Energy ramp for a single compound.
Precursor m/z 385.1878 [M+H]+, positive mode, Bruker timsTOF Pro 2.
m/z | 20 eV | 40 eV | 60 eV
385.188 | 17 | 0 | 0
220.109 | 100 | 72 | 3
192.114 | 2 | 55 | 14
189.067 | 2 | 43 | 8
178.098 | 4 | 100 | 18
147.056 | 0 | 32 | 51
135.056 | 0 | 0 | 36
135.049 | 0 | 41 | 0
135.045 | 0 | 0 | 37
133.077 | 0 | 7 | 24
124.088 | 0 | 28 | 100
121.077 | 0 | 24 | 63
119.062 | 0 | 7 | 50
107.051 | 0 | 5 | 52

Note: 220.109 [C11H14N3O2+] is the top peak at low CE, replaced by 124.088 [C6H10N3+] once the energy is high.
{"formula": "C20H24N4O4", "smiles": "CN(Cc1ccc(C(=O)O)cc1)C(=O)C1CCC(=O)N(C)C1c1cnn(C)c1"}
